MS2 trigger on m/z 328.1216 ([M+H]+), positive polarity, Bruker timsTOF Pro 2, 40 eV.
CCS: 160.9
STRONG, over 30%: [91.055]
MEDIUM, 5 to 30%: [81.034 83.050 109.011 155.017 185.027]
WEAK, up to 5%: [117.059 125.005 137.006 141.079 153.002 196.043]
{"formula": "C15H21NO5S", "smiles": "COCc1ccccc1S(=O)(=O)N1CCOCC12CCOC2"}
